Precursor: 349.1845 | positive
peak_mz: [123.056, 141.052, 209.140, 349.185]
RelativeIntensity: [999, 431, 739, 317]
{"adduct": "[M+H]+", "formula": "C18H22F2N4O", "precursor_ion": "C18H23F2N4O+", "fragments": "209.140 C10H17N4O+; 141.052 C8H7F2+; 123.056 C6H7N2O+", "smiles": "Cc1c(C(=O)N2CCN(C(C)c3ccc(F)cc3F)CC2)cnn1C", "instrument": "Bruker timsTOF Pro 2", "collision_energy": "20 eV", "ccs": "185.0"}
